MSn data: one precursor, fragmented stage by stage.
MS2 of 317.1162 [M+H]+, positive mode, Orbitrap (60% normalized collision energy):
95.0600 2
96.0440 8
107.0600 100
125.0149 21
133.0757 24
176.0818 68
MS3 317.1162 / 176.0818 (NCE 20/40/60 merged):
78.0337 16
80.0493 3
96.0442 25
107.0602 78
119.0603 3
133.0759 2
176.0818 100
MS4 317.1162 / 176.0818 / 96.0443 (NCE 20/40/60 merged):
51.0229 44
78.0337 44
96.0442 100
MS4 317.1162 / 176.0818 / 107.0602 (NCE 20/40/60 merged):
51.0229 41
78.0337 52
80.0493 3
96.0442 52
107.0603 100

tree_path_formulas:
C16H18ClN4O+, minus C7H8ClN gives C9H10N3O+, minus C4H4N2 gives C5H6NO+
C16H18ClN4O+, minus C7H8ClN gives C9H10N3O+, minus C3H3NO gives C6H7N2+
Formula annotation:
C16H17ClN4O
Structure, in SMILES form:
O=C(NCc1ccc(Cl)cc1)NC1CN(c2ccccn2)C1
